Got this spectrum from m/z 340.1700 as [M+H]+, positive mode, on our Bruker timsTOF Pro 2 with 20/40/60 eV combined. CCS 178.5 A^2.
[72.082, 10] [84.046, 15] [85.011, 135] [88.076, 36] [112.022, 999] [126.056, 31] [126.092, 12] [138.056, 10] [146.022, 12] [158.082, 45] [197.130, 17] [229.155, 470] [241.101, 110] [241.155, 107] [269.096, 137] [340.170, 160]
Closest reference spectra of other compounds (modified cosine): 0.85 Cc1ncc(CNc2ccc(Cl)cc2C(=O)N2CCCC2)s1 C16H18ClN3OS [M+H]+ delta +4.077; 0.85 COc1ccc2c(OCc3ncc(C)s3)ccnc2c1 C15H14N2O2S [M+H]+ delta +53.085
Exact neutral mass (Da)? 339.1617
Which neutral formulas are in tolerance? C13H23F6NO2 (-1.7 ppm), C15H30ClNO3S (-2.3 ppm), C16H25N3O3S (+3.1 ppm), C21H25NOS (-8.7 ppm); 40 CHNOPSFCl formulas within 10 ppm
What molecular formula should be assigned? C16H25N3O3S
Product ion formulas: 269.096 C12H17N2O3S+, 241.155 C12H21N2O3+, 241.101 C11H17N2O2S+, 229.155 C11H21N2O3+, 158.082 C7H12NO3+, 126.056 C6H8NO2+, 112.022 C5H6NS+, 88.076 C4H10NO+
What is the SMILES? CCCN1CC(C(=O)N(CCOC)Cc2scnc2C)CC1=O
What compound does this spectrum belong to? N-(2-methoxyethyl)-N-[(4-methyl-1,3-thiazol-5-yl)methyl]-5-oxo-1-propylpyrrolidine-3-carboxamide
